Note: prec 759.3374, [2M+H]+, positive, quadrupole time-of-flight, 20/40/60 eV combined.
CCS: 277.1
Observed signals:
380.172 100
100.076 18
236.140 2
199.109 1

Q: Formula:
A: C20H21N5O3
Q: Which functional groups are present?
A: amide, tertiary amine, benzene ring, morpholine, pyrazole
Q: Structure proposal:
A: O=C(CN1CCOCC1)Nc1ccc(NC(=O)c2n[nH]c3ccccc23)cc1
